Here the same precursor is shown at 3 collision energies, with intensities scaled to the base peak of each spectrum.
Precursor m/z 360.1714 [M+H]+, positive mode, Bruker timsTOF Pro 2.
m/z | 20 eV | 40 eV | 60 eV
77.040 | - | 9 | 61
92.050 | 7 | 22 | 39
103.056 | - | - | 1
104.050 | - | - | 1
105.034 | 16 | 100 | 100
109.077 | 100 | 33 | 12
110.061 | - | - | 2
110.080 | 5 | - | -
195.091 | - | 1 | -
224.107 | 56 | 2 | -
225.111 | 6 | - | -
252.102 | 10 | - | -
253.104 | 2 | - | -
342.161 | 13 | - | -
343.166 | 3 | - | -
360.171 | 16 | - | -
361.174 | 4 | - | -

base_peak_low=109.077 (C6H9N2+); base_peak_high=105.034 (C7H5O+)
Q: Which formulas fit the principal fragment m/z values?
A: 342.161 C22H20N3O+; 224.107 C15H14NO+; 109.077 C6H9N2+; 105.034 C7H5O+; 92.050 C6H6N+; 77.040 C6H5+
Q: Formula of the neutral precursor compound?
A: C22H21N3O2
Q: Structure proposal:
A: O=C(NC(Cc1ccccc1)C(=O)NCc1ccccn1)c1ccccc1
Q: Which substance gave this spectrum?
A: 3-phenyl-2-(phenylformamido)-N-[(pyridin-2-yl)methyl]propanamide
